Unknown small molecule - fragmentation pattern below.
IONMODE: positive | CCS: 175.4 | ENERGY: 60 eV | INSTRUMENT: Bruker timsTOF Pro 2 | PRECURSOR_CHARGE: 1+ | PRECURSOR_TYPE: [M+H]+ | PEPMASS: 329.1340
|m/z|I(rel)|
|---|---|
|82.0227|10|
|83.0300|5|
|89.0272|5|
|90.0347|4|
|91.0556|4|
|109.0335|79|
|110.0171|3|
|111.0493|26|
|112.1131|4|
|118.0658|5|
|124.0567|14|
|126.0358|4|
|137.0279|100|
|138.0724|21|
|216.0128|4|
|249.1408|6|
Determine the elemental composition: C15H21FN2O3S. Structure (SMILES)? CC1CCCN(C(=O)c2ccc(F)c(NS(C)(=O)=O)c2)CC1. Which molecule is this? N-[2-fluoro-5-(4-methylazepane-1-carbonyl)phenyl]methanesulfonamide.
